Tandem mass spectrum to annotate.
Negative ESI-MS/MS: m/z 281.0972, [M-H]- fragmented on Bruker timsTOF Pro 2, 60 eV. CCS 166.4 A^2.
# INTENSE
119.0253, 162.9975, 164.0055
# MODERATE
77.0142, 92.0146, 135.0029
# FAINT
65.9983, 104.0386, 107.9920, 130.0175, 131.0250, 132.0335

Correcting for [M-H]-, the parent compound comes out at 281.0972 + 1.0073 = 282.1045 Da.
Within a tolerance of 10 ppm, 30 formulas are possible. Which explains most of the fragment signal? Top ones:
C13H18N2O3S +2.4 ppm, 100%
C12H20ClFO4 +3.8 ppm, 60%
C11H20FO5P +4.4 ppm, 60%
The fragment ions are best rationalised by C13H18N2O3S (delta +2.4 ppm, RDBE 6).
Taking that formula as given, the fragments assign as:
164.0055 C7H4N2OS-, loss of C6H13O2
162.9975 C7H3N2OS-, loss of C6H14O2
135.0029 C6H3N2S-, loss of C7H14O3
132.0335 C7H4N2O-, loss of C6H13O2S
131.0250 C7H3N2O-, loss of C6H14O2S
130.0175 C7H2N2O-, loss of C6H15O2S
Here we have 2-[(3,3-dimethoxypropyl)sulfanyl]-6-methoxy-1H-1,3-benzodiazole, C13H18N2O3S, whose SMILES is COc1ccc2nc(SCCC(OC)OC)[nH]c2c1.
